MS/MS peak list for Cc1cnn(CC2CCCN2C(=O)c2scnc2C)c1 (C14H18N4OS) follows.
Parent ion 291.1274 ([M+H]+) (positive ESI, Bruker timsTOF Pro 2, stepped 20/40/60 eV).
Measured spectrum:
70.9953:9 98.0066:16[C4H4NS+] 126.0017:80[C5H4NOS+] 139.0331:2[C6H7N2S+] 209.0749:100[C10H13N2OS+] 211.0709:6 291.1278:11[C14H19N4OS+]
CCS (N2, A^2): 166.8
